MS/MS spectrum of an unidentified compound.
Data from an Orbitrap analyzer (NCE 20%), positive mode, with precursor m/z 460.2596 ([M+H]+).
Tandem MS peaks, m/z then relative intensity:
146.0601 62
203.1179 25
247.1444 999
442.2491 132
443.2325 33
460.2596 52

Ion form [M+H]+; neutral M computed as 460.2596 - 1.0073 = 459.2523.
56 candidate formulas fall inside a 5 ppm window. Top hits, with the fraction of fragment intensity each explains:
C28H33N3O3 +0.3 ppm, 100%
C18H31F2N9O3 +1.2 ppm, 100%
C20H37N5O5S +1.7 ppm, 100%
C23H34ClN7O +2.1 ppm, 100%
Fragment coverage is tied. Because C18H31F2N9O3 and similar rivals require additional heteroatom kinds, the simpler C28H33N3O3 is chosen (+0.3 ppm; RDBE 14).
Proposed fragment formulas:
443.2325 C28H31N2O3+, loss of ammonia (H3N)
442.2491 C28H32N3O2+, loss of water (H2O)
247.1444 C14H19N2O2+, loss of C14H15NO
146.0601 C9H8NO+, loss of C19H26N2O2
Formula C28H33N3O3 - structure COCc1ccc(-c2ccc(N(CC(N)C(C)OC)C(=O)C3CC3c3ccccn3)cc2)cc1.
